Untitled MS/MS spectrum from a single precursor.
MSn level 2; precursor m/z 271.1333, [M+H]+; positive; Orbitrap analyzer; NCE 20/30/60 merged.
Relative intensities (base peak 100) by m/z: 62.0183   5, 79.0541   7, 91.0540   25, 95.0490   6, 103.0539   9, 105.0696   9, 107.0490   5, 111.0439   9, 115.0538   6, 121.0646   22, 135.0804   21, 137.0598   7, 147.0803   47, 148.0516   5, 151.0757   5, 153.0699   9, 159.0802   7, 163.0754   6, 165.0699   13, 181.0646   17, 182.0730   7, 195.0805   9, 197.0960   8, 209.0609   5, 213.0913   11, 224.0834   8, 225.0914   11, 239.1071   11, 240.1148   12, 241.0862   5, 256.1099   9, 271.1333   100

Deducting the [M+H]+ adduct from the precursor gives 271.1333 - 1.0073 = 270.1260 Da.
Candidate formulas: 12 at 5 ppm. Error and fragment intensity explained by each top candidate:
C17H18O3 +1.6 ppm, 97%
C7H16F2N6O3 +3.1 ppm, 83%
C12H19ClN4O +4.8 ppm, 80%
C17H18O3 is favoured by the fragmentation data (+1.6 ppm; RDBE 9).
Annotated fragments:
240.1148 C16H16O2+, loss of CH3O
239.1071 C16H15O2+, loss of methanol (CH4O)
225.0914 C15H13O2+, loss of C2H6O
213.0913 C14H13O2+, loss of C3H6O
195.0805 C14H11O+, loss of C3H8O2
147.0803 C10H11O+, loss of C7H8O2
135.0804 C9H11O+, loss of C8H8O2
121.0646 C8H9O+, loss of C9H10O2
91.0540 C7H7+, loss of C10H12O3; benzyl/tropylium
These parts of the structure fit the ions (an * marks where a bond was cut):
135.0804 *C=Cc1ccc(OC)cc1
121.0646 *C=Cc1ccc(O*)cc1
Biosynthetic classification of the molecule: Shikimates and Phenylpropanoids > Stilbenoids
Verdict: COc1ccc(C=Cc2cc(OC)cc(OC)c2)cc1 (formula C17H18O3).
